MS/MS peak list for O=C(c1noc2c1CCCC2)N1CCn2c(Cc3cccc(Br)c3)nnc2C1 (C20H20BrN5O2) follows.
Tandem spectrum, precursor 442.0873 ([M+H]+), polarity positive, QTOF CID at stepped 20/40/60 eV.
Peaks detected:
large, 30-100%: m/z 442.088 [C20H21BrN5O2+]
medium, 5-30%: m/z 150.056 [C8H8NO2+], 168.965 [C7H6Br+], 195.976, 249.998 [C10H9BrN3+], 264.014 [C11H11BrN3+], 265.021, 291.025 [C12H12BrN4+], 292.032, 319.019 [C13H12BrN4O+]
small, 0-5%: m/z 124.077 [C7H10NO+], 143.074, 171.080, 293.039 [C12H14BrN4+]
CCS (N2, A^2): 204.4
